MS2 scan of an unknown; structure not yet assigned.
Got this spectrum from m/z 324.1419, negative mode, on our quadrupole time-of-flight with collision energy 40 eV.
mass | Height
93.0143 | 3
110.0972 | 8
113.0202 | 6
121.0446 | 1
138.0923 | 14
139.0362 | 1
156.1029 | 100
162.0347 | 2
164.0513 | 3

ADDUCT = [M-H]-
NEUTRAL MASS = 325.1489
FORMULA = C17H21F2NO3
RDBE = 7
SMILES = O=C(O)CCC1CCCCN1C(=O)CCc1cc(F)ccc1F
